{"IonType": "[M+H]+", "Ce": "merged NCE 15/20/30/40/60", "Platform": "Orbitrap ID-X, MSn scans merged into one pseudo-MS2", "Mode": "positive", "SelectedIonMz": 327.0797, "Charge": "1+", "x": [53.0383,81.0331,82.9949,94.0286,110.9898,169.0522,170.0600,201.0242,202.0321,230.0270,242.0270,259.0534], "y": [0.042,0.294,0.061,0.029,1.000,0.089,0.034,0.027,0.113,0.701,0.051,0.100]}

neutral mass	326.0725
formula	C17H14N2O3S
smiles	O=C(NCc1ccco1)c1cccc(NC(=O)c2cccs2)c1
